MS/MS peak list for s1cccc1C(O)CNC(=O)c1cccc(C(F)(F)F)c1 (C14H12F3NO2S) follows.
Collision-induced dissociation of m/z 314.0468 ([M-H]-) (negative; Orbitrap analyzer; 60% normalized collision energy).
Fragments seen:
230.042 13
212.031 3
203.033 3
202.048 6
201.016 6
200.031 3
189.016 4
182.041 7
180.026 3 C9H4F2NO-
162.035 10
145.026 100
124.022 4 C6H6NS-
84.008 91 C3H2NO2-
82.995 90
41.998 27 CNO-
